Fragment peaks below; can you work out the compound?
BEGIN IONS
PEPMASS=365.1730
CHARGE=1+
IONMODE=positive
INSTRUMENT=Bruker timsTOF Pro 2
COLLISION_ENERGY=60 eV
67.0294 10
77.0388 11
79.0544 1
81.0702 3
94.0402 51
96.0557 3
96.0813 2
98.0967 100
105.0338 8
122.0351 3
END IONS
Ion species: [M+H]+. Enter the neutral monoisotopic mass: 364.1648. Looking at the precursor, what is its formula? C19H21N6O2+. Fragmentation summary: 98.0967 C6H12N+, 94.0402 C4H4N3+, 77.0388 C6H5+. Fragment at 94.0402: C4H4N3+. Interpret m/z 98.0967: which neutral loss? C13H9N5O2. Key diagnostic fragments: 77.0388 = phenyl. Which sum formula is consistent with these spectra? C19H20N6O2. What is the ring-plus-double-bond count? 13. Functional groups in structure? amide, aniline nitrogen, benzene ring. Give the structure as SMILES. Nc1nccnc1C(=O)N1CCCCCC1c1noc(-c2ccccc2)n1.
